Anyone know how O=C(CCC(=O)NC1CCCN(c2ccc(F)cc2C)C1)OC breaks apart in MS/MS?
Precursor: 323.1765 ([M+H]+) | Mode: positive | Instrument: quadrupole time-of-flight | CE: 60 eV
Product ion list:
intense: [109.0452 [C7H6F+]; 136.0561 [C8H7FN+]; 148.0564 [C9H7FN+]; 149.0636 [C9H8FN+]]
moderate: [83.0299; 84.0812 [C5H10N+]; 123.0609 [C8H8F+]; 124.0562 [C7H7FN+]; 135.0486 [C8H6FN+]; 138.0720 [C8H9FN+]; 138.0918 [C8H12NO+]; 150.0713 [C9H9FN+]; 162.0718 [C10H9FN+]; 164.0876 [C10H11FN+]; 176.0875 [C11H11FN+]; 177.0945; 190.1029 [C12H13FN+]; 192.1191 [C12H15FN+]]
Ion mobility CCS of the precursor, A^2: 173.5
